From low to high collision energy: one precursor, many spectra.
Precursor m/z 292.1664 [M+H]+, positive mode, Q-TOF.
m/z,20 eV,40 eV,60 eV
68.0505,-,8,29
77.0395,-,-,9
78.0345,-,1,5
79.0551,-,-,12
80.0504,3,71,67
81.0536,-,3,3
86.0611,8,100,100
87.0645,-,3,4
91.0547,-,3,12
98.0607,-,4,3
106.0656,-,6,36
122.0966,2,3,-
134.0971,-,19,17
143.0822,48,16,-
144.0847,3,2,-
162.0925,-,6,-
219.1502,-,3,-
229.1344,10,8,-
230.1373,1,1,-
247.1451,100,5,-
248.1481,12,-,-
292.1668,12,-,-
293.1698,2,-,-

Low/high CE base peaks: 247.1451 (C14H19N2O2+) / 86.0611 (C4H8NO+).
{"formula": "C15H21N3O3", "name": "1-{[ethyl(phenyl)carbamoyl]methyl}-4-hydroxypyrrolidine-2-carboxamide", "smiles": "CCN(C(=O)CN1CC(O)CC1C(N)=O)c1ccccc1"}
